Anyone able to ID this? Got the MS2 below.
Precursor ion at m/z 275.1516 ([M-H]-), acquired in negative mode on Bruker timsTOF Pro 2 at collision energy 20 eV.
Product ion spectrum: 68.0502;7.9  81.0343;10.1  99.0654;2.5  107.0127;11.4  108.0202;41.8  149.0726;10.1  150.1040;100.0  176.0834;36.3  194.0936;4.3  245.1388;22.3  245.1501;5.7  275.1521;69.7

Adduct [M-H]- -> M = 275.1516 + 1.0073 = 276.1589 Da
Tolerance 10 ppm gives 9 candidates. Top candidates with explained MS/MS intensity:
C14H20N4O2 +0.9 ppm, 97%
C9H21ClN8 +4.0 ppm, 88%
C12H19F3N4 +9.8 ppm, 84%
No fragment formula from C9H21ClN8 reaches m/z 245.1388, yet C14H20N4O2 explains it as C13H17N4O-.
C14H20N4O2 was retained as the molecular formula: +0.9 ppm, RDBE 7, best fragment agreement.
Product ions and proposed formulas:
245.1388 C13H17N4O-, loss of formaldehyde (CH2O)
176.0834 C9H10N3O-, loss of C5H9NO
150.1040 C8H12N3-, loss of C6H7NO2
108.0202 C4H2N3O-, loss of C10H17NO
107.0127 C6H3O2-, loss of C8H16N4
Substructures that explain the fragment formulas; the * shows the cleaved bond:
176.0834 *C(=O)Nc1cnn(C(C)C2CC2)c1
150.1040 *Nc1cnn(C(C)C2CC2)c1
108.0202 *C(=O)Nc1cnn(*)c1
Solution: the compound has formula C14H20N4O2 and SMILES CC(C1CC1)n1cc(NC(=O)NC2C3COCC32)cn1.
